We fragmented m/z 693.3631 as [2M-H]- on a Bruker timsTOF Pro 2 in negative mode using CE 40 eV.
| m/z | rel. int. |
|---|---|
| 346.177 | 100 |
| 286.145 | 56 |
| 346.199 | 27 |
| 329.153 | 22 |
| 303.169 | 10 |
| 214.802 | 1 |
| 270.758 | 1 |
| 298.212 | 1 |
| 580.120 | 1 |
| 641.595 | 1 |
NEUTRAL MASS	347.1845
FORMULA	C18H25N3O4
FRAGMENTS	346.177 C18H24N3O4-; 286.145 C17H20NO3-
GROUPS	carboxylic acid, amide, urea, benzene ring, piperidine
SMILES	Cc1ccccc1C(CC(=O)N1CCCC(C)C1C(=O)O)NC(N)=O
NAME	1-[3-(carbamoylamino)-3-(2-methylphenyl)propanoyl]-3-methylpiperidine-2-carboxylic acid
